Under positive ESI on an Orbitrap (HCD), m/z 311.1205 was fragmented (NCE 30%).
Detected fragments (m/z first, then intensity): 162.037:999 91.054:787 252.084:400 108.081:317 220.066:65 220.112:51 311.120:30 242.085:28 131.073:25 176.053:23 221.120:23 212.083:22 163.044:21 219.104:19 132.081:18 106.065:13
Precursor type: [M+H]+
Deduce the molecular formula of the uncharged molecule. C18H18N2OS
Which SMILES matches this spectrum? Cn1cc(SCC(=O)NCc2ccccc2)c2ccccc21
